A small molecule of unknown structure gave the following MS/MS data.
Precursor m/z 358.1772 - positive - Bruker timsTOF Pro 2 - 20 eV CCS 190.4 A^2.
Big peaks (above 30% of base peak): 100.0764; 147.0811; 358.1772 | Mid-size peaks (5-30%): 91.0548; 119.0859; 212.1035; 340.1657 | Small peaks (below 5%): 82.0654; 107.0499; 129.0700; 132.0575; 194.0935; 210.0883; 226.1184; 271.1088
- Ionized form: [M+H]+
- Suggest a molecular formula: C19H23N3O4
- Annotated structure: COc1ccccc1C1(NC(=O)c2coc(CN3CCC(O)C3)n2)CC1
